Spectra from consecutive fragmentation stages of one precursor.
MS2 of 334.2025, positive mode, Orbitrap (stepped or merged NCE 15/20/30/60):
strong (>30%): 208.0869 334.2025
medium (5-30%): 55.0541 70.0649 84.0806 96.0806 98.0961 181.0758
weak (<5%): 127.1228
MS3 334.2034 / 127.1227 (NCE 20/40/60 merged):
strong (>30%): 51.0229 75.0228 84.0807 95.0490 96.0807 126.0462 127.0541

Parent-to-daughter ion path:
C20H24N5+, minus C13H9N3 gives C7H15N2+
Question: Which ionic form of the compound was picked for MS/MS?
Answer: [M+H]+
Question: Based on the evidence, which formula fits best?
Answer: C20H23N5
Question: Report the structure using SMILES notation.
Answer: c1ccc2nc(-c3cccnc3)nc(N(C)CC3CCN(C)C3)c2c1
